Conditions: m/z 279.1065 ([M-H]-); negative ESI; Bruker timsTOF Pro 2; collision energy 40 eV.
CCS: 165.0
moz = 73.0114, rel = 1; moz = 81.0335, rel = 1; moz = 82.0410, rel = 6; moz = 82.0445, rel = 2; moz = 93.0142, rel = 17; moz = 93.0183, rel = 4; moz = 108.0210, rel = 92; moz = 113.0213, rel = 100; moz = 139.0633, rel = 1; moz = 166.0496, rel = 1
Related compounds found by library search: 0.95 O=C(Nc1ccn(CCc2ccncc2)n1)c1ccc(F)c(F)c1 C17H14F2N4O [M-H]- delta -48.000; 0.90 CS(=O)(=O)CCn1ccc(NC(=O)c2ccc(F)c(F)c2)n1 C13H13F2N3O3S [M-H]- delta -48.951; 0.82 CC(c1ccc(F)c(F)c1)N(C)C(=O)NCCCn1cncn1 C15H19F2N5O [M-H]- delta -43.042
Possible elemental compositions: C13H14F2N4O (+0.7 ppm), C12H21FO4S (-2.4 ppm), C11H19F2N2O2P (-5.2 ppm), C9H21N4O2PS (+5.3 ppm), C7H17ClN8O2 (-9.0 ppm); 21 CHNOPSFCl formulas within 10 ppm
Which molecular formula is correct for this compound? C13H14F2N4O
What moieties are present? urea; benzene ring; pyrazole; aryl fluoride
Best-matching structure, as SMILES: CC(c1ccc(F)c(F)c1)N(C)C(=O)Nc1cn[nH]c1
